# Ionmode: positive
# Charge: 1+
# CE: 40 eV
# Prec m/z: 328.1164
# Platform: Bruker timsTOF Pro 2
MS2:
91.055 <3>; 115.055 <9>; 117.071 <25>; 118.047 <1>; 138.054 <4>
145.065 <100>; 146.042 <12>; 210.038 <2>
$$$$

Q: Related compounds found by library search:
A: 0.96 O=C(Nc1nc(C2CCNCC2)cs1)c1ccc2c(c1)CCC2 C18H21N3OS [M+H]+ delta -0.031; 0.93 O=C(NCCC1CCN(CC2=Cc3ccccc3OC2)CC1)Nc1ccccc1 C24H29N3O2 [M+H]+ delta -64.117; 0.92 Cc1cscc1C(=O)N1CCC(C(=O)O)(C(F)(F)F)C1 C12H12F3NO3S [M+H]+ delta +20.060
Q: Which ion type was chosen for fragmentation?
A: [M+H]+
Q: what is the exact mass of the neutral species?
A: 327.1082
Q: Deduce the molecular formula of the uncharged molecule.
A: C16H16F3NO3
Q: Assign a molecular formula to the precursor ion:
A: C16H17F3NO3+
Q: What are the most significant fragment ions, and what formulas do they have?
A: 145.065 C10H9O+; 138.054 C5H7F3N+; 91.055 C7H7+
Q: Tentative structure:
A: O=C(c1ccc2c(c1)CCC2)N1CCC(C(=O)O)(C(F)(F)F)C1
Q: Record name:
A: 1-(2,3-dihydro-1H-indene-5-carbonyl)-3-(trifluoromethyl)pyrrolidine-3-carboxylic acid
